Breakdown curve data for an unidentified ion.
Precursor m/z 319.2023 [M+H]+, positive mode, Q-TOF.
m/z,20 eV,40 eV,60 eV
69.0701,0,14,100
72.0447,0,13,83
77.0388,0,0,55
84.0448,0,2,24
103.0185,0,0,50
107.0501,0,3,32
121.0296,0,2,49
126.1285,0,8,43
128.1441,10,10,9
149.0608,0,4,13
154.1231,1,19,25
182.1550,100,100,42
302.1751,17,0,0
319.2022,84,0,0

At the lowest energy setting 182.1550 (C11H20NO+) is the base peak; at the highest, 69.0701 (C5H9+) is.
{"fragments": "302.1751 C18H24NO3+, 182.1550 C11H20NO+, 154.1231 C9H16NO+, 149.0608 C9H9O2+, 128.1441 C8H18N+, 126.1285 C8H16N+, 121.0296 C7H5O2+, 107.0501 C7H7O+", "formula": "C18H26N2O3", "smiles": "CC1CCCC(C)N(C(=O)CCOc2ccc(C(N)=O)cc2)C1"}
